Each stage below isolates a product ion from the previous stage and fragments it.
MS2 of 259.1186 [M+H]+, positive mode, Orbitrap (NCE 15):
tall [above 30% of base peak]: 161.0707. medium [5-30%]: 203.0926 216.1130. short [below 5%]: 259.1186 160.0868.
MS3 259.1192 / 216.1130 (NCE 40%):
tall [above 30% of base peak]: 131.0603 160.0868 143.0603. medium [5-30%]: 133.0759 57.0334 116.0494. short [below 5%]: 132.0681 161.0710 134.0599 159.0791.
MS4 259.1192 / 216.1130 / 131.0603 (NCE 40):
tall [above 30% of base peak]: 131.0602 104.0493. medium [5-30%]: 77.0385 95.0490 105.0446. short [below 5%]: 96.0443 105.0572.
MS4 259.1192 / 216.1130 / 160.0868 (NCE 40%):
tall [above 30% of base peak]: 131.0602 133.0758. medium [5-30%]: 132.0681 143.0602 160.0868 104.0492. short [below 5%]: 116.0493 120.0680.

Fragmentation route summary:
C13H15N4O2+, minus CHNO gives C12H14N3O+, minus C4H7NO gives C8H7N2+
C13H15N4O2+, minus CHNO gives C12H14N3O+, minus C3H4O gives C9H10N3+
1. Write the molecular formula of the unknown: C13H14N4O2
2. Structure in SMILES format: CCc1nc(CNc2cccc3c2C(=O)NC3)no1
